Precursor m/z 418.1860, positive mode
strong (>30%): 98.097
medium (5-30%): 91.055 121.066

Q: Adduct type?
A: [M+Na]+
Q: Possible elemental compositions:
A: C15H30ClF4N3O2 (+1.3 ppm), C20H33Cl2F2N (+2.4 ppm), C13H29F4N5O2S (-2.6 ppm), C21H25N5O3 (+2.6 ppm), C18H31F2NO4S (+6.6 ppm); 61 CHNOPSFCl formulas within 10 ppm
Q: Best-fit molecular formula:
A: C21H25N5O3
Q: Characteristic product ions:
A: 91.055 = benzyl/tropylium
Q: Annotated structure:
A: COc1ccccc1CC(=O)N1CCCCCC1c1noc(-c2cnn(C)c2)n1
Q: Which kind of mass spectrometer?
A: Bruker timsTOF Pro 2
Q: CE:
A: 60 eV
Q: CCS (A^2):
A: 202.4
